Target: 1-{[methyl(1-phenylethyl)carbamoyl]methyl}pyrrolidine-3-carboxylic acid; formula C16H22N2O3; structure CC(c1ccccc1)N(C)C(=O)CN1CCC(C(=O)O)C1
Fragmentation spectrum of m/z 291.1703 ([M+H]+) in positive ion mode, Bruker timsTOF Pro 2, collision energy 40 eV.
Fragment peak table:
128.071	100	C6H10NO2+
110.061	8	C6H8NO+
105.070	37	C8H9+
103.055	3	C8H7+
79.055	3	C6H7+
77.039	3	C6H5+
CCS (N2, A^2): 170.9
